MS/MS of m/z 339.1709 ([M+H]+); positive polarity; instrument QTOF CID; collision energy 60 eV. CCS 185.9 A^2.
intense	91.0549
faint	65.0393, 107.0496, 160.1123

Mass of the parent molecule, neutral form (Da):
338.1630
Formulas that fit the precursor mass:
C20H22N2O3 (+1.7 ppm), C18H24F2N2S (+2.4 ppm), C16H28ClFO4 (-7.1 ppm), C13H27FN4OS2 (+7.7 ppm); 44 CHNOPSFCl formulas within 10 ppm
Which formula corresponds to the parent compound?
C20H22N2O3
Which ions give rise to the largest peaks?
91.0549 C7H7+
Which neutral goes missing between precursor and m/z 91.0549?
C13H16N2O3
Which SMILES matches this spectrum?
N1(Cc2ccccc2)CCCC1C(=O)NCc1ccc(C(=O)O)cc1
